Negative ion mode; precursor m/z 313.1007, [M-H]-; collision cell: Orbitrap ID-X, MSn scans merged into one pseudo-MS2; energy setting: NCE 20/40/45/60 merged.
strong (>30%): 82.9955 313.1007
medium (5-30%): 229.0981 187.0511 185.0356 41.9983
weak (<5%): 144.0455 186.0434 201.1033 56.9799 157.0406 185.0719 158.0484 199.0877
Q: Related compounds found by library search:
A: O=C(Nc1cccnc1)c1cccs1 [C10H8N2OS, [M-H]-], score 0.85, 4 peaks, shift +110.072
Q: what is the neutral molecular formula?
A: C17H18N2O2S
Q: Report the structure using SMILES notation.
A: C(=O)(Nc1ccc2c(c1)CCC(=O)N2CCC)c1cccs1
